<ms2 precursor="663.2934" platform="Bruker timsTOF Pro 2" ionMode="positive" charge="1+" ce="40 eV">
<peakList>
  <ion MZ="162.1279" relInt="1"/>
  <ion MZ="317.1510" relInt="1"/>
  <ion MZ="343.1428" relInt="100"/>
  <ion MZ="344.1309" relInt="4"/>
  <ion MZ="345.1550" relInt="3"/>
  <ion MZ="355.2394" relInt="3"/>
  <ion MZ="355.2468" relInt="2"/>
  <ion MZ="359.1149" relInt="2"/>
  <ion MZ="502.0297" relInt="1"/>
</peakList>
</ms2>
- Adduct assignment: [2M+Na]+
- Determine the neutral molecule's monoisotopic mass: 320.1525
- Determine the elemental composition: C20H20N2O2
- Write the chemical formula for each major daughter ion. 343.1428 C20H20N2NaO2+
- Write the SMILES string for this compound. C#CCNC(=O)C1CCN(C(=O)c2cccc3ccccc23)CC1
